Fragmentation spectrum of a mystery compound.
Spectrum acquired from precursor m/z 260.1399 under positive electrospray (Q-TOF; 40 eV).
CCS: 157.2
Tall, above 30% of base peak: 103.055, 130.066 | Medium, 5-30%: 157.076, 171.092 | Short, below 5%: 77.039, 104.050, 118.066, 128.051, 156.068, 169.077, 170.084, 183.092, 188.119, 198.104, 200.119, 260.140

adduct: [M+H]+
formula: C14H17N3O2
groups: amide; methoxy; benzene ring; imidazole
smiles: c1cccc(CNC(=O)COC)c1-n1ccnc1C
